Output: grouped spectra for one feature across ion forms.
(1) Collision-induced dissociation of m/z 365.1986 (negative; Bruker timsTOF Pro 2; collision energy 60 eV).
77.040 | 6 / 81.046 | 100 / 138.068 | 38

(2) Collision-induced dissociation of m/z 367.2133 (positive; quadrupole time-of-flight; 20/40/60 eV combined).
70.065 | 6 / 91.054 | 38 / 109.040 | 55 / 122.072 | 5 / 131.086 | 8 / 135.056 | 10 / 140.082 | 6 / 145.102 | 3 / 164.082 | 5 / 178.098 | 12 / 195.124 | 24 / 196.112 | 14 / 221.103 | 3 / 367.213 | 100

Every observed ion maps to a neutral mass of 366.2059 from 365.1986 as [M-H]-; 366.2060 from 367.2133 as [M+H]+.
Q: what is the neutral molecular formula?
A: C21H26N4O2
Q: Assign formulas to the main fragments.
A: from the [M-H]- precursor, 138.068 C6H8N3O-, 81.046 C4H5N2-, 77.040 C6H5-
Q: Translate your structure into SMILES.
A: Cc1cc(C(=O)N(C)C2CN(C(=O)CC3CC3Cc3ccccc3)C2)[nH]n1
